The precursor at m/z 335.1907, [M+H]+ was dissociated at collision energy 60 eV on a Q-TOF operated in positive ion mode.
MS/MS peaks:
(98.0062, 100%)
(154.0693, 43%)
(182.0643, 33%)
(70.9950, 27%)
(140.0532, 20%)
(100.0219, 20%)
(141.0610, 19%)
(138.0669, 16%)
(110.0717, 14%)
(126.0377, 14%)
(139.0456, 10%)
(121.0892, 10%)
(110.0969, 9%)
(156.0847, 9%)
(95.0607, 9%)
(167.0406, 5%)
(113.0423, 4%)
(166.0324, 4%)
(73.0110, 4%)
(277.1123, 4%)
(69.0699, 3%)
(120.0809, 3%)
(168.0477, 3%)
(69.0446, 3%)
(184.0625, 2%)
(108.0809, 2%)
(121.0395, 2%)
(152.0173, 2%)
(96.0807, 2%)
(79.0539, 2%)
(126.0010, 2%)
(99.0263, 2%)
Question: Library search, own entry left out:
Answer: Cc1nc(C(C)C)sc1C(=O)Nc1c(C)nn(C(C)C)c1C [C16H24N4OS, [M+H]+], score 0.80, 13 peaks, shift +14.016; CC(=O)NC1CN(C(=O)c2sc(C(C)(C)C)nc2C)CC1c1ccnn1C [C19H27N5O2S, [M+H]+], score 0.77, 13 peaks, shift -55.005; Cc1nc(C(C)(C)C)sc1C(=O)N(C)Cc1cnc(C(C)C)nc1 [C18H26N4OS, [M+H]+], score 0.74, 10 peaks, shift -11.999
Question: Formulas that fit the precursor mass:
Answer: C18H32Cl2O (+1.2 ppm), C17H32ClO2P (+1.7 ppm), C17H26N4OS (+2.1 ppm), C14H24F6N2 (-2.8 ppm), C22H23FN2 (-3.3 ppm); 28 CHNOPSFCl formulas within 10 ppm
Question: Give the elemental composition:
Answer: C17H26N4OS
Question: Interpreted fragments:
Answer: 182.0643 C9H12NOS+; 154.0693 C8H12NS+; 98.0062 C4H4NS+
Question: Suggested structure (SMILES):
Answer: Cc1nc(C(C)(C)C)sc1C(=O)Nc1c(C)nn(C(C)C)c1C
